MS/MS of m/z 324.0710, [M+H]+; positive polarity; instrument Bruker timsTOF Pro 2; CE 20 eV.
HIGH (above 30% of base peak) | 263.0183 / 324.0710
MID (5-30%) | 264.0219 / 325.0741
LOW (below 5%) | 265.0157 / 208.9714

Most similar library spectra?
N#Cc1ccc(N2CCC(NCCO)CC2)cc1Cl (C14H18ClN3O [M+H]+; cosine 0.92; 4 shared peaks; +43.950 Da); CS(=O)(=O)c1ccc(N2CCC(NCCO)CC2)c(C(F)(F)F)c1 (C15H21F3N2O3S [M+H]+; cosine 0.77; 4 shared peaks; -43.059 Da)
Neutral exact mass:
323.0633
Determine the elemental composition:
C14H18BrN3O
Best-matching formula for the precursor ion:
C14H19BrN3O+
Propose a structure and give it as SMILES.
N#Cc1ccc(N2CCC(NCCO)CC2)c(Br)c1
